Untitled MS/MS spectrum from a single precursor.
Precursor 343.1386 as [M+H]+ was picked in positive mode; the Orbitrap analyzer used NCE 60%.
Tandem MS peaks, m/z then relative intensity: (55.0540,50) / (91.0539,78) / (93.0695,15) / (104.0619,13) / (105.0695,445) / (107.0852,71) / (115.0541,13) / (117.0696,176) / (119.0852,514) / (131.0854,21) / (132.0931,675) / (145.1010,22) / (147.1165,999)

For [M+H]+ the neutral molecule weighs 343.1386 - 1.0073 = 342.1313.
My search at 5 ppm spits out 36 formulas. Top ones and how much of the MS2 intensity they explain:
C18H19FN4S -0.4 ppm, 100%
C16H22O8 -0.4 ppm, 100%
C19H25Cl2F -1.2 ppm, 100%
C17H26O3S2 -3.0 ppm, 100%
C13H14N10O2 +3.5 ppm, 100%
The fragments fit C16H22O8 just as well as C18H19FN4S, but the true formula is C18H19FN4S (-0.4 ppm, RDBE 11).
Here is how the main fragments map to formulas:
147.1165 C11H15+, loss of C7H5FN4S
119.0852 C9H11+, loss of C9H9FN4S
117.0696 C9H9+, loss of C9H11FN4S
91.0539 C7H7+, loss of C11H13FN4S; benzyl/tropylium
55.0540 C4H7+, loss of C14H13FN4S
Substructure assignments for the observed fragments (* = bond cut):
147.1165 *Cc1ccc(C(C)(C)C)cc1
91.0539 *Cc1ccc(*)cc1
55.0540 *C(C)(C)C
Solution: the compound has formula C18H19FN4S and SMILES CC(C)(C)c1ccc(CSc2nnnn2-c2ccccc2F)cc1.
